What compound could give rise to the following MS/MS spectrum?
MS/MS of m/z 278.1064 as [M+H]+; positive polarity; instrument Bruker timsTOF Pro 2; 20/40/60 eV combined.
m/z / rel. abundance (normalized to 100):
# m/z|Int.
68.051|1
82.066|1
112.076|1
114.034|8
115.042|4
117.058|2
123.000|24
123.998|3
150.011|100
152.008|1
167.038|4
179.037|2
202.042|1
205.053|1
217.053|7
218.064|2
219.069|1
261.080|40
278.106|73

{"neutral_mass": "277.0982", "precursor_ion": "C14H17ClN3O+", "fragments": "261.080 C14H14ClN2O+; 150.011 C8H5ClN+; 123.000 C7H4Cl+", "neutral_losses": "H3N (ammonia) to 261.080", "formula": "C14H16ClN3O", "rdbe": "8", "groups": "amide; tertiary amine; nitrile; benzene ring; pyrrolidine; aryl chloride", "smiles": "N#Cc1cc(Cl)ccc1CN1CCC(CC(N)=O)C1", "name": "2-{1-[(4-chloro-2-cyanophenyl)methyl]pyrrolidin-3-yl}acetamide"}
